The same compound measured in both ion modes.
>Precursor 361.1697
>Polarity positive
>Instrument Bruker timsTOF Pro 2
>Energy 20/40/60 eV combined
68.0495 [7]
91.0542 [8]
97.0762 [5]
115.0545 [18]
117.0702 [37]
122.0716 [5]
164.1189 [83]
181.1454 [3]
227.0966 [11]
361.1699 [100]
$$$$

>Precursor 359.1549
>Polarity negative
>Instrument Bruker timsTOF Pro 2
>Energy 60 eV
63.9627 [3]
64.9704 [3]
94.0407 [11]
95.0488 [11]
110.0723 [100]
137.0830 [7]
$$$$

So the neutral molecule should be 360.1624 from 361.1697 as [M+H]+, 360.1622 from 359.1549 as [M-H]-.
- Proposed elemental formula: C18H24N4O2S
- What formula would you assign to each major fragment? from the [M-H]- precursor, 137.0830 C6H9N4-, 110.0723 C5H8N3-, 94.0407 C4H4N3-, 64.9704 HO2S-, 63.9627 O2S-
- Molecular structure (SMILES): CC(C)c1nc2n(n1)CCCC2NS(=O)(=O)C1Cc2ccccc2C1
- Which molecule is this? N-[2-(propan-2-yl)-5H,6H,7H,8H-[1,2,4]triazolo[1,5-a]pyridin-8-yl]-2,3-dihydro-1H-indene-2-sulfonamide
